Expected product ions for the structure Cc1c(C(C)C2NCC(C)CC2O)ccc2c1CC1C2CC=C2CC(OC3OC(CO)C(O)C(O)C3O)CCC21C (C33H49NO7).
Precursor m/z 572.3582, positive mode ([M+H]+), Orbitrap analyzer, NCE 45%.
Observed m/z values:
```
58.0648 [2] = C3H8N+;
84.0804 [100] = C5H10N+;
85.0280 [4] = C4H5O2+;
85.0644 [6] = C5H9O+;
98.0960 [3] = C6H12N+;
102.0910 [3] = C5H12NO+;
114.0910 [42] = C6H12NO+;
124.1117 [7] = C8H14N+;
131.0852 [7] = C10H11+;
133.1009 [5] = C10H13+;
142.1223 [13] = C8H16NO+;
145.1006 [5] = C11H13+;
157.1008 [4] = C12H13+;
159.1166 [6] = C12H15+;
171.1167 [5] = C13H15+;
277.1952 [10] = C21H25+;
295.2060 [3] = C21H27O+;
457.2583 [93] = C27H37O6+;
554.3467 [7] = C33H48NO6+;
572.3579 [23] = C33H50NO7+
```
